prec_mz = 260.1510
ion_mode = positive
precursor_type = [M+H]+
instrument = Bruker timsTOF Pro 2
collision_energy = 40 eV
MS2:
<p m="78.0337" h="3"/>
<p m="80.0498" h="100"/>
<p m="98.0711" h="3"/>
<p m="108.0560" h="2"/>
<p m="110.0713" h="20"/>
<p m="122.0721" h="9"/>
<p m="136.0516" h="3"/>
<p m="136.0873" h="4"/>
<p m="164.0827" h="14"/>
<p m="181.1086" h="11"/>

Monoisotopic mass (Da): 259.1433
Neutral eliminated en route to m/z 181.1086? C5H5N
Give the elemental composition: C13H17N5O
Putative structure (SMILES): n1(C)cc(N2CCC(NCc3cc[nH]c3)C2=O)cn1
